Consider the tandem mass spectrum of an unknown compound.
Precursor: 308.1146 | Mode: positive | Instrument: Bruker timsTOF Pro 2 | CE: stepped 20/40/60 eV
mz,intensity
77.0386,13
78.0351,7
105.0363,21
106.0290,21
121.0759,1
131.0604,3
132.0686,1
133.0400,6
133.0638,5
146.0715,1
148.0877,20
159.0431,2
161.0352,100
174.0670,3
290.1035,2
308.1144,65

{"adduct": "[M+H]+", "precursor_ion": "C16H14N5O2+", "fragments": "161.0352 C8H5N2O2+, 148.0877 C8H10N3+, 77.0386 C6H5+", "formula": "C16H13N5O2", "groups": "amide; benzene ring; furan; pyrazole", "name": "5-(furan-2-yl)-N-(1-methyl-1H-indazol-4-yl)-1H-pyrazole-3-carboxamide", "smiles": "c1ccc(NC(=O)c2cc(-c3ccco3)[nH]n2)c2cnn(C)c12"}
